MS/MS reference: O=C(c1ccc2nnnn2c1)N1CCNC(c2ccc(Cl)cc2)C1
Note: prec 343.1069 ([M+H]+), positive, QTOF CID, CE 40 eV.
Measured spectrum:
{'119.025': 100, '91.030': 18 <C5H3N2+>, '118.040': 16, '162.067': 13, '192.069': 10, '130.067': 10 <C9H8N+>, '166.042': 8 <C9H9ClN+>, '207.069': 8 <C11H12ClN2+>}
CCS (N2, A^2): 188.2
